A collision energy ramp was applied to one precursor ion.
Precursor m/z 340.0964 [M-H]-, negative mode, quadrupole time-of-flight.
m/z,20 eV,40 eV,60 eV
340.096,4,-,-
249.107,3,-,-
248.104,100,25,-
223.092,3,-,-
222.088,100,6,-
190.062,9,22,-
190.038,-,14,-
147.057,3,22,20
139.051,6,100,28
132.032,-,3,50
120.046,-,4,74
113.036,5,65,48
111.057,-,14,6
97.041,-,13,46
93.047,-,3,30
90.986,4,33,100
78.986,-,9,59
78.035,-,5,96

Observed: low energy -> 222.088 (C10H12N3O3-) base peak; high energy -> 90.986 (C2H3O2S-) base peak.
Main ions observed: 248.104 C12H14N3O3-; 222.088 C10H12N3O3-; 190.062 C9H8N3O2-; 190.038 C9H6N2O3-; 147.057 C8H7N2O-; 139.051 C6H7N2O2-; 120.046 C7H6NO-; 113.036 C4H5N2O2-. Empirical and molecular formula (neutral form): C14H19N3O5S. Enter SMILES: COc1ncccc1C(=O)NC(C)C(=O)N1CCS(=O)(=O)CC1.
